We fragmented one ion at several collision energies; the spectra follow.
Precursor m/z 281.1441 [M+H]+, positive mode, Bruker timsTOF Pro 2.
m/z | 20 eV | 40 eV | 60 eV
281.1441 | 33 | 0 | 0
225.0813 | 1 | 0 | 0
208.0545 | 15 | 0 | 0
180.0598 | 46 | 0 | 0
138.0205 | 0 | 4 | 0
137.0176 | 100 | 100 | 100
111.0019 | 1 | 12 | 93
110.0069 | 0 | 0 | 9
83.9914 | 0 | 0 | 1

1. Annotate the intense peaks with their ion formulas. 208.0545 C9H10N3OS+, 180.0598 C8H10N3S+, 137.0176 C6H5N2S+
2. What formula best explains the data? C13H20N4OS
3. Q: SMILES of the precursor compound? CN(CC(=O)NC(C)(C)C)Cc1cn2ccsc2n1
